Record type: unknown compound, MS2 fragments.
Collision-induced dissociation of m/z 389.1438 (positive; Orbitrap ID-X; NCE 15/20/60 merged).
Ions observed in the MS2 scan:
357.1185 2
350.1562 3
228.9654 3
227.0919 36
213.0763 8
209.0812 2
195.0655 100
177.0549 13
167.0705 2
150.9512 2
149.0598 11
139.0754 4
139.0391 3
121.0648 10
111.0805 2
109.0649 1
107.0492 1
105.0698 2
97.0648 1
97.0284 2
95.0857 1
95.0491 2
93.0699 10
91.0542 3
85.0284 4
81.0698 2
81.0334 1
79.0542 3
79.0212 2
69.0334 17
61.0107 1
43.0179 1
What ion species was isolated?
[M+H]+
Give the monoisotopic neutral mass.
388.1369
Assign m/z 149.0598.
C9H9O2+
Identify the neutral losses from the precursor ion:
C6H10O5 (an anhydrohexose) to 227.0919
Candidate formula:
C17H24O10
Classification:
Prenol lipids / Terpene glycosides
Which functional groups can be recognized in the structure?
ester, ketone, alcohol, methoxy, glycoside
Best-matching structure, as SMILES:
COC(=O)C1=COC(OC2OC(CO)C(O)C(O)C2O)C2C(C)CC(=O)C12
Title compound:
Verbenalin
